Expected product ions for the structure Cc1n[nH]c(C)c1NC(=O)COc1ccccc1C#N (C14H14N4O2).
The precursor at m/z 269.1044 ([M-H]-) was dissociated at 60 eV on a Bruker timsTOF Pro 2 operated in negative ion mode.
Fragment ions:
90.036 = 10% C6H4N-;
118.027 = 16%;
118.030 = 100% C7H4NO-
CCS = 165.2
